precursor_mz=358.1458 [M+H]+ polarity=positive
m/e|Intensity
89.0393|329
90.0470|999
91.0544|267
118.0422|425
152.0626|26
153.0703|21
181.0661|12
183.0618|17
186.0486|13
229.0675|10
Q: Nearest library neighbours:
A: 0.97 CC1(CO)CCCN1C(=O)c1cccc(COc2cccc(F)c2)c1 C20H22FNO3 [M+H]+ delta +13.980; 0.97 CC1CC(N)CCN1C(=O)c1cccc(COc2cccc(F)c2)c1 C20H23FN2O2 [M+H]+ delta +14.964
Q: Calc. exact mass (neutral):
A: 357.1376
Q: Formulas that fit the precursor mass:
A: C20H20FNO4 (+2.5 ppm), C18H25F2NS2 (-3.1 ppm), C13H17F2N7O3 (+6.8 ppm); 69 CHNOPSFCl formulas within 10 ppm
Q: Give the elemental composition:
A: C20H20FNO4
Q: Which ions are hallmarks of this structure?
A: 91.0544 = benzyl/tropylium
Q: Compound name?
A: 1-{3-[(3-fluorophenoxy)methyl]benzoyl}piperidine-4-carboxylic acid
Q: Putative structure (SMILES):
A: O=C(O)C1CCN(C(=O)c2cccc(COc3cccc(F)c3)c2)CC1
Q: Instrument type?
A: Bruker timsTOF Pro 2
Q: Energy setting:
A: 60 eV
Q: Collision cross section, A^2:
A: 183.1
